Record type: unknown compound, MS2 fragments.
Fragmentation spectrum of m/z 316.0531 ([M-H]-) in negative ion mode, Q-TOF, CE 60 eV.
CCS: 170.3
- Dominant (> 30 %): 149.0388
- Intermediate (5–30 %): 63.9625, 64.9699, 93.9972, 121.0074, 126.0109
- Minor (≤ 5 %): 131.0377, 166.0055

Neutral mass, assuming [M-H]-: 316.0531 + 1.0073 = 317.0604 Da.
Q: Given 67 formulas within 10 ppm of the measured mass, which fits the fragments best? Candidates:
C12H16ClN3O3S +0.9 ppm, 100%
C11H16N3O4PS +1.5 ppm, 100%
C10H12FN5O4S +3.1 ppm, 100%
C10H15N5O3S2 -4.0 ppm, 100%
Coverage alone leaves C12H16ClN3O3S and C10H15N5O3S2 tied. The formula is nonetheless C12H16ClN3O3S (+0.9 ppm, RDBE 6).
Fragment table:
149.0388 C4H9N2O2S-, loss of C8H6ClNO
126.0109 C6H5ClN-, loss of C6H10N2O3S
121.0074 C2H5N2O2S-, loss of C10H10ClNO
93.9972 CH4NO2S-, loss of C11H11ClN2O
63.9625 O2S-, loss of C12H15ClN3O
The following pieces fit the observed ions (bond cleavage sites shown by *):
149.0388 *N1CCCN(C)S1(=O)=O
126.0109 *Nc1cccc(Cl)c1
93.9972 *N(C)S(*)(=O)=O
Best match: N1(CC(=O)Nc2cccc(Cl)c2)CCCN(C)S1(=O)=O [C12H16ClN3O3S]
